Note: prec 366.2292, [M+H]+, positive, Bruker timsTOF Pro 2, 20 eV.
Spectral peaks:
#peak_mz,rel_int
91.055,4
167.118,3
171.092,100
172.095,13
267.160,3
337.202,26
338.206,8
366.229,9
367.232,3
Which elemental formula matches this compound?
C21H27N5O
Translate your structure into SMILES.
CCn1nccc1C1OCCC1CNCc1cnn(Cc2ccccc2)c1
